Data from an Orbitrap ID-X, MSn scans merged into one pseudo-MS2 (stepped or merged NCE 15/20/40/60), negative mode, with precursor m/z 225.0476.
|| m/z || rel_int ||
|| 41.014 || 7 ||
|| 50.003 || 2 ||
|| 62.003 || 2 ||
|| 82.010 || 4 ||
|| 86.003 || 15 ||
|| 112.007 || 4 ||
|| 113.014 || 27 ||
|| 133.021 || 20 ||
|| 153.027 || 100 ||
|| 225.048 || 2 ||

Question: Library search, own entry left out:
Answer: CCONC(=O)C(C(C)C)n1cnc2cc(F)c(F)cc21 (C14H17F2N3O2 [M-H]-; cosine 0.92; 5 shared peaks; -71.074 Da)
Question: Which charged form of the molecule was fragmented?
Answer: [M-H]-
Question: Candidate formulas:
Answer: C10H8F2N2O2 (-2.2 ppm), C13H7FN2O (+2.8 ppm), C6H15N2O3PS (+3.4 ppm); 8 CHNOPSFCl formulas within 5 ppm
Question: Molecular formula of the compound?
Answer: C10H8F2N2O2
Question: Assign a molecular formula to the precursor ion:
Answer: C10H7F2N2O2-
Question: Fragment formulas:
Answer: 153.027 C7H3F2N2-; 133.021 C7H2FN2-; 113.014 C7HN2-
Question: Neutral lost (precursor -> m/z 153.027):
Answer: C3H4O2
Question: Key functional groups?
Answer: carboxylic acid; benzene ring; imidazole; aryl fluoride
Question: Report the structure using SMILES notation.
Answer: O=C(O)CCn1cnc2cc(F)c(F)cc21
